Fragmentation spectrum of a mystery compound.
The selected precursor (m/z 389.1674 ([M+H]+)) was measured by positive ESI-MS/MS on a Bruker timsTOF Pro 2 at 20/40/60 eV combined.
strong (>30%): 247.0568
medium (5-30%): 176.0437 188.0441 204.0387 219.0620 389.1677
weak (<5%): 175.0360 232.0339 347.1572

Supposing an [M+H]+ ion, M works out to 389.1674 - 1.0073 = 388.1601 Da.
With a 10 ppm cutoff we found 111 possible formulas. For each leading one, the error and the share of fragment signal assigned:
C15H30ClFN2O4S +0.6 ppm, 97%
C21H22F2N2O3 +0.7 ppm, 100%
C14H22F2N8OS -1.1 ppm, 97%
C16H20N8O4 -1.6 ppm, 100%
C10H29N8O2PS2 +2.2 ppm, 100%
Explained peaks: C21H22F2N2O3 ties C16H20N8O4. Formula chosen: C21H22F2N2O3 (+0.7 ppm, RDBE 11).
MS2 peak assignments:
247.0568 C14H9F2O2+, loss of C7H14N2O
219.0620 C13H9F2O+, loss of C8H14N2O2
204.0387 C12H6F2O+, loss of C9H17N2O2
188.0441 C12H6F2+, loss of C9H17N2O3
176.0437 C11H6F2+, loss of C10H17N2O3
Fragment-to-structure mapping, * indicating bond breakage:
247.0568 *C(=O)c1ccc(-c2ccc(OC)cc2F)cc1F
219.0620 *c1ccc(-c2ccc(OC)cc2F)cc1F
204.0387 *Oc1ccc(-c2ccc(*)c(F)c2)c(F)c1
188.0441 *c1ccc(-c2ccc(*)c(F)c2)c(F)c1
Taken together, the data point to COc1ccc(-c2ccc(C(=O)N3CCC(NC(C)=O)CC3)c(F)c2)c(F)c1 (C21H22F2N2O3).
